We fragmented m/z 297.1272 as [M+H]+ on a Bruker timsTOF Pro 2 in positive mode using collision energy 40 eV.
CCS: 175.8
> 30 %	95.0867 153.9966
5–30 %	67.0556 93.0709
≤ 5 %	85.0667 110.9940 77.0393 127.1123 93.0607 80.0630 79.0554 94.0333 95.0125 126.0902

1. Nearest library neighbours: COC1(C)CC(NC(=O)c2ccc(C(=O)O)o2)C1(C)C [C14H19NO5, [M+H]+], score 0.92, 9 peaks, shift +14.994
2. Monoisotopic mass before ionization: 296.1195
3. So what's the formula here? C14H20N2O3S
4. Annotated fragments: 153.9966 C6H4NO2S+; 95.0867 C7H11+; 67.0556 C5H7+
5. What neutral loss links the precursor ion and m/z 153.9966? C8H17NO
6. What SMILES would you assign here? COC1(C)CC(NC(=O)c2cc(C(N)=O)cs2)C1(C)C
